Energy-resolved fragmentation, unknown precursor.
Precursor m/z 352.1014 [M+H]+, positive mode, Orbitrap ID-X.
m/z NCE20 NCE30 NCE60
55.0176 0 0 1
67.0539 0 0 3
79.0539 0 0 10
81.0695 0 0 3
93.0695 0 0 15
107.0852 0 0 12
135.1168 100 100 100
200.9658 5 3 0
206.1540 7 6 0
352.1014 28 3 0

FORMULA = C16H22BrN3O
SMILES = O=C(CCn1cc(Br)cn1)NC12CC3CC(CC(C3)C1)C2
